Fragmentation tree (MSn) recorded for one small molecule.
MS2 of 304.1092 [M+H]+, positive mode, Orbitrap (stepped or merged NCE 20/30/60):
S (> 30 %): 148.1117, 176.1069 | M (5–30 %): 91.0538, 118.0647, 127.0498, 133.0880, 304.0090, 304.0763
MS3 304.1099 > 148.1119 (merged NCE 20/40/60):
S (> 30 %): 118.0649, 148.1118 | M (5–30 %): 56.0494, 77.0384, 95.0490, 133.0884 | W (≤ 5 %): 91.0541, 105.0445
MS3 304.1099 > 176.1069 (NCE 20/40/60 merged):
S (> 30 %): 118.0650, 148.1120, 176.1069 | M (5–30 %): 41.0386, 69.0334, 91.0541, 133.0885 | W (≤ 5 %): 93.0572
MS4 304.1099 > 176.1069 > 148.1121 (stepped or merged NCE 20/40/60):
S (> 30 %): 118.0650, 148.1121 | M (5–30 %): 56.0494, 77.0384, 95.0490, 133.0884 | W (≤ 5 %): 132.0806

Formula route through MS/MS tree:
C17H19ClNO2+ -(C7H5ClO2)-> C10H14N+
C17H19ClNO2+ -(C6H5ClO)-> C11H14NO+ -(CO)-> C10H14N+
{"formula": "C17H18ClNO2", "smiles": "CN(C(=O)C(C)(C)Oc1ccc(Cl)cc1)c1ccccc1"}
